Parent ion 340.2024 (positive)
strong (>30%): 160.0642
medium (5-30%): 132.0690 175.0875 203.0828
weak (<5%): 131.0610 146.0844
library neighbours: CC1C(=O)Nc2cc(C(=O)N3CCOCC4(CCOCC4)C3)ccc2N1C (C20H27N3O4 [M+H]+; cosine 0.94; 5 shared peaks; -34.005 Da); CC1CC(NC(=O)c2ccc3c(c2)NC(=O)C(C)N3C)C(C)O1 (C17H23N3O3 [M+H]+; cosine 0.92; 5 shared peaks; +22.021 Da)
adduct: [M+H]+
neutral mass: 339.1947
formula: C20H25N3O2
fragments: 203.0828 C11H11N2O2+, 160.0642 C9H8N2O+, 132.0690 C8H8N2+
groups: amide, lactam, aniline nitrogen, benzene ring
smiles: CC1C(=O)Nc2cc(C(=O)N3CC(C4CC4)C3C3CC3)ccc2N1C
instrument: Bruker timsTOF Pro 2
collision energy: 60 eV
ccs: 187.3
